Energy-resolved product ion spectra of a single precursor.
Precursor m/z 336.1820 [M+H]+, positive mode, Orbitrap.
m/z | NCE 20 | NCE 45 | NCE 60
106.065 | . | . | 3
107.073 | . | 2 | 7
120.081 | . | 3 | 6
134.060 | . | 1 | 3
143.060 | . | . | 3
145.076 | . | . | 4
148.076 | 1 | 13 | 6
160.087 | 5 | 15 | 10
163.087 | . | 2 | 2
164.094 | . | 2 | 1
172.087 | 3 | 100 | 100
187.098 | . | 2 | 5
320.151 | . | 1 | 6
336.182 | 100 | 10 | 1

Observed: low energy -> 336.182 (C19H22N5O+) base peak; high energy -> 172.087 (C10H10N3+) base peak.
formula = C19H21N5O
smiles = CN(C)c1cccc(C(=O)NCc2cc(-c3cccnc3)nn2C)c1
